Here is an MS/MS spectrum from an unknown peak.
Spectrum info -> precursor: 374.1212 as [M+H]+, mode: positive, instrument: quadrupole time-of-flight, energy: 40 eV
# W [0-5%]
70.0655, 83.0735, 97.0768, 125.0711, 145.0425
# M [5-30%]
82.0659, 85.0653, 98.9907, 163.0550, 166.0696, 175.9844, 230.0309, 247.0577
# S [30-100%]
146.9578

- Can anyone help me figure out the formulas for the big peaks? 230.0309 C9H12NO2S2+, 175.9844 C5H6NO2S2+, 146.9578 C4H3O2S2+
- Interpret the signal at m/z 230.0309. C9H12NO2S2+
- Which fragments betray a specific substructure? 70.0655 = pyrrolinium (proline/pyrrolidine immonium)
- Formula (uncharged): C15H23N3O4S2
- Degrees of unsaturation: 6
- Best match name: 3-[(1r,3r)-3-methoxycyclobutyl]-1-{[1-(thiophene-2-sulfonyl)pyrrolidin-3-yl]methyl}urea
- Elucidated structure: COC1CC(NC(=O)NCC2CCN(S(=O)(=O)c3cccs3)C2)C1
